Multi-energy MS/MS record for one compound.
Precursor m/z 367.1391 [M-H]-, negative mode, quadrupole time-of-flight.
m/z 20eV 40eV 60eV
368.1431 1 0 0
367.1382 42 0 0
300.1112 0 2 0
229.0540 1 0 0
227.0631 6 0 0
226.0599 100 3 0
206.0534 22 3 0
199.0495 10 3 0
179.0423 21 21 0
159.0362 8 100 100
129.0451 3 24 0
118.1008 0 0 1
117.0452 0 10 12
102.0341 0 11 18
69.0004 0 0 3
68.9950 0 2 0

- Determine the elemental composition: C17H19F3N4O2
- Output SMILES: CC1(C)C(O)CC1NC(=O)Nc1cnn(-c2ccccc2)c1C(F)(F)F
